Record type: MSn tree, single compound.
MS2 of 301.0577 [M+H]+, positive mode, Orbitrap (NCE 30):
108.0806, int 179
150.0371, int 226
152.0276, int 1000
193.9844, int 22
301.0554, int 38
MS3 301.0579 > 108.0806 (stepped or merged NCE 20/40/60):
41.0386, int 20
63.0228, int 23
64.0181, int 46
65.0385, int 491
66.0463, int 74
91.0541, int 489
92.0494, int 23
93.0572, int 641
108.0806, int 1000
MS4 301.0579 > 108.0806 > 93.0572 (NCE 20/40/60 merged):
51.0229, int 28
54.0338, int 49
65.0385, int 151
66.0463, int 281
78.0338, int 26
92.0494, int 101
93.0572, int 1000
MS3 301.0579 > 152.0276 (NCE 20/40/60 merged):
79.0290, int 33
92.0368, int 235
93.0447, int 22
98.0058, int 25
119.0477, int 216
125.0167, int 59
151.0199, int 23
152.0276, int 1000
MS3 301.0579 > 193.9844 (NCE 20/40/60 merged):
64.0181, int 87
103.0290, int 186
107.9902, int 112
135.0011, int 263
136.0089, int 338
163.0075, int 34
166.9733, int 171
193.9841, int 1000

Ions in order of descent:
C14H13N4S2+ -(C7H3N3S2)-> C7H10N+ -(CH3)-> C6H7N+
C14H13N4S2+ -(C8H7NS)-> C6H6N3S+
C14H13N4S2+ -(C7H9N)-> C7H4N3S2+
{"formula": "C14H12N4S2", "smiles": "Cc1ccc(NC(=S)Nc2ccc3nsnc3c2)cc1"}
